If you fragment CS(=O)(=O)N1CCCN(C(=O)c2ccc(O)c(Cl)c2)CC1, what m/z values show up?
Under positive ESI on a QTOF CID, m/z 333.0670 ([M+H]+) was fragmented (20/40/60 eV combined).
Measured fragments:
* 154.9900, 1.00 <C7H4ClO2+>
* 179.0855, 0.81 <C6H15N2O2S+>
* 98.9998, 0.24 <C5H4Cl+>
* 126.9949, 0.16 <C6H4ClO+>
* 333.0675, 0.13 <C13H18ClN2O4S+>
* 101.1076, 0.09 <C5H13N2+>
CCS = 167.2
